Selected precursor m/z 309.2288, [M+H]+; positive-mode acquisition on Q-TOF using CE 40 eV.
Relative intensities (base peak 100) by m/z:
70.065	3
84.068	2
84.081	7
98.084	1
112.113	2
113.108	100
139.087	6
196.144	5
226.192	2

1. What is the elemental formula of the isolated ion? C16H29N4O2+
2. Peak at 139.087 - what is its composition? C7H11N2O+
3. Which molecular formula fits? C16H28N4O2
4. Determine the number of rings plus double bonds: 5
5. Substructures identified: amide; tertiary amine; urea; piperazine
6. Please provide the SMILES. C=CCNC(=O)N1CCN(C(C)C(=O)NC2CCCC2)CC1
7. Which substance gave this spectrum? 4-[1-(cyclopentylcarbamoyl)ethyl]-N-(prop-2-en-1-yl)piperazine-1-carboxamide
